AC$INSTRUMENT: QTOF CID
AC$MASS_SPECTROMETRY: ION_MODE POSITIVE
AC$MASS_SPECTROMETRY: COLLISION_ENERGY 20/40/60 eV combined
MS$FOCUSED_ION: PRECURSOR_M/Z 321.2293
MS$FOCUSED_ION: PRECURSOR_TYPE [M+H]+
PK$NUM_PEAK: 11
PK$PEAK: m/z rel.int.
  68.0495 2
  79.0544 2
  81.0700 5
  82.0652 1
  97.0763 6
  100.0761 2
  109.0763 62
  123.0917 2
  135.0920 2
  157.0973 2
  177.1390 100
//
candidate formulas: C17H28N4O2 (+2.5 ppm), C16H33ClN2O2 (-3.2 ppm), C17H36OS2 (+4.0 ppm), C12H29ClN8 (+5.2 ppm); 11 CHNOPSFCl formulas within 10 ppm
formula: C17H28N4O2
fragments: 177.1390 C11H17N2+; 109.0763 C6H9N2+; 97.0763 C5H9N2+; 81.0700 C6H9+
smiles: COC1CC(C(N)=O)N(Cc2cn(C)nc2C2CCCCC2)C1
